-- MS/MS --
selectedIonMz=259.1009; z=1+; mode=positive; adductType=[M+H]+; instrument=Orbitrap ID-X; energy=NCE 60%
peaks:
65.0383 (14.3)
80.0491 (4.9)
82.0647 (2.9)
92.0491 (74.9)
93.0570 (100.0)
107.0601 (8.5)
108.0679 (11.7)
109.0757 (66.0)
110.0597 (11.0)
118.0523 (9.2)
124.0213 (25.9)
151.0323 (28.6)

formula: C13H14N4S
smiles: c1(N=C(S)Nc2ccc(N)cc2)ccc(N)cc1
name: 1,3-bis(4-aminophenyl)thiourea
